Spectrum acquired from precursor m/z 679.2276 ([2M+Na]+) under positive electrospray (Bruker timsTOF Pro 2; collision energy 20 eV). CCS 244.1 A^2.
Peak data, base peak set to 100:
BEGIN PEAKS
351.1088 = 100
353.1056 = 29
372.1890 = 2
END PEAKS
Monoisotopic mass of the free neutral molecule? 328.1190. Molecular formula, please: C15H21ClN2O4.
